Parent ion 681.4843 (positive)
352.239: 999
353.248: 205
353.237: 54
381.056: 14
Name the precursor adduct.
[2M+Na]+
So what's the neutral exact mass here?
329.2467
Determine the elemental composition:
C20H31N3O
Instrument:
Bruker timsTOF Pro 2
Which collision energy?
60 eV
Collision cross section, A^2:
270.4
